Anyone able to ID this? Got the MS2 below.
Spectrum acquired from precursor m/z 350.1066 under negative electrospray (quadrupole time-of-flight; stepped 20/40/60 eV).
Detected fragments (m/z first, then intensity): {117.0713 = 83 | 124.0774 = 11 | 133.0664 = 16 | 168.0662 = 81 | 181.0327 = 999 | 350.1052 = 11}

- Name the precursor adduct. [M-H]-
- Suggest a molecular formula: C17H21NO5S
- SMILES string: O=C(O)C1CCCN1C(=O)CCS(=O)(=O)c1ccc2c(c1)CCC2
- Common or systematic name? (2R)-1-[3-(2,3-dihydro-1H-indene-5-sulfonyl)propanoyl]pyrrolidine-2-carboxylic acid
